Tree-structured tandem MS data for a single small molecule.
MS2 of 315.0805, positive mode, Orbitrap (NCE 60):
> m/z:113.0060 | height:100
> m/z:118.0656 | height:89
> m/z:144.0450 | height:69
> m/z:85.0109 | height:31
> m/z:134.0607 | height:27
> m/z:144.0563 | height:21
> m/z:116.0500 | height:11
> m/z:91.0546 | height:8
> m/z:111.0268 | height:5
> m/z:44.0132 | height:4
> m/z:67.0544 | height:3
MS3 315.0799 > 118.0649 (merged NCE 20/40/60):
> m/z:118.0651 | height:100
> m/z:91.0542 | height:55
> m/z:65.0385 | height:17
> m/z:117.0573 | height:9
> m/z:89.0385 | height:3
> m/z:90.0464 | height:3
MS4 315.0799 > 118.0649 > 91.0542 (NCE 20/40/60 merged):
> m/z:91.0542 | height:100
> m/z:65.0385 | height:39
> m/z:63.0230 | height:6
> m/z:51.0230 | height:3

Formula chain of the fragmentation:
C16H15N2O3S+ -(C8H7NO3S)-> C8H8N+ -(CHN)-> C7H7+
ADDUCT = [M+H]+
FORMULA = C16H14N2O3S
SMILES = C(C(=O)O)C(NC(=O)c1ccc2cc[nH]c2c1)c1cccs1
NAME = 3-[(1H-indol-6-yl)formamido]-3-(thiophen-2-yl)propanoic acid
